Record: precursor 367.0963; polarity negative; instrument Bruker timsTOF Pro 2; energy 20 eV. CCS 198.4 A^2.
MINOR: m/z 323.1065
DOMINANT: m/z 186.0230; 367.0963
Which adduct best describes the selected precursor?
[M-H]-
Proposed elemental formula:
C16H20N2O6S
What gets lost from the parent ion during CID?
CO2 (carbon dioxide) to 323.1065
Contained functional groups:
carboxylic acid; methoxy; sulfonamide; benzene ring
Top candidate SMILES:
CCC(NS(=O)(=O)c1ccc(C(=O)O)cc1OC)c1c(C)noc1C
